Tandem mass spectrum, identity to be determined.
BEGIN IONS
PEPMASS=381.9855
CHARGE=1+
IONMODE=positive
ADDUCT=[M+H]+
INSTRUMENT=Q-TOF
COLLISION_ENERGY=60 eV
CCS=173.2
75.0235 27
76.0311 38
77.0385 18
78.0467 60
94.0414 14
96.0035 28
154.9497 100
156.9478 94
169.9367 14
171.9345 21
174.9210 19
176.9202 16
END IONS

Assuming [M+H]+, subtracting the adduct gives 381.9855 - 1.0073 = 380.9782 Da for the neutral.
Elemental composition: C14H12BrN3O3S, -0.1 ppm, RDBE 10.
Annotated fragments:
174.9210 C5H4BrS+, loss of C9H9N3O3
154.9497 C6H4Br+, loss of C8H9N3O3S
78.0467 C6H6+, loss of C8H7BrN3O3S
76.0311 C6H4+, loss of C8H9BrN3O3S
75.0235 C6H3+, loss of C8H10BrN3O3S
Portions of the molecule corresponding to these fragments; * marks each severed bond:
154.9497 *c1ccc(Br)cc1*
Match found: C14H12BrN3O3S / COc1ccc(Br)cc1S(=O)(=O)n1nnc2cc(C)ccc21
